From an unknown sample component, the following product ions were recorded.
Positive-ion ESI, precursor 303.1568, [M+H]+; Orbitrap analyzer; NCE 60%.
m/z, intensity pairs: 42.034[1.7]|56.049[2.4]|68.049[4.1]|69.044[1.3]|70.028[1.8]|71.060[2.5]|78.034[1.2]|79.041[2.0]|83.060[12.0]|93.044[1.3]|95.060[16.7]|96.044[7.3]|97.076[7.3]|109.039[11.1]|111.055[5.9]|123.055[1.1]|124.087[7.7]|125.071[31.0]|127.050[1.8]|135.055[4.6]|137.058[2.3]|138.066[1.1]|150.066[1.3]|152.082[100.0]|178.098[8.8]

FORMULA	C14H18N6O2
SMILES	COc1ccnc(N2CCN(c3nccn(C)c3=O)CC2)n1
